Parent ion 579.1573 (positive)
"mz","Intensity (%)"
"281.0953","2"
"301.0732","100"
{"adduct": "[2M+Na]+", "neutral_mass": "278.0837", "formula": "C12H14N4O2S", "instrument": "Bruker timsTOF Pro 2", "collision_energy": "40 eV", "ccs": "241.1"}
